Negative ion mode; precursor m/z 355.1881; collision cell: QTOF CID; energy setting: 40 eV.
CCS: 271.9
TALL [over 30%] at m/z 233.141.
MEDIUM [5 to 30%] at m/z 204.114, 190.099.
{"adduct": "[M-H]-", "candidate_formulas": "C18H24N6O2 (-2.0 ppm), C11H29FN8S2 (+3.7 ppm), C26H25F (+3.8 ppm), C17H28F4O3 (-5.8 ppm); 48 CHNOPSFCl formulas within 10 ppm", "formula": "C18H24N6O2", "precursor_ion": "C18H23N6O2-", "fragments": "233.141 C12H17N4O-; 204.114 C11H14N3O-; 190.099 C10H12N3O-", "smiles": "Cc1ccnn1CC(=O)N1CCC(c2cc(O)nc(N3CCCC3)n2)C1"}
